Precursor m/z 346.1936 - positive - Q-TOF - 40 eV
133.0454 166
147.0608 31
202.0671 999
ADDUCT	[M+H]+
FORMULA	C19H24FN3O2
FRAGMENTS	202.0671 C12H9FNO+
GROUPS	amide; alcohol; tertiary amine; benzene ring; piperazine; aryl fluoride
SMILES	CC(O)CN1CCN(C(=O)c2ccc(-c3ccc(F)cc3)n2C)CC1
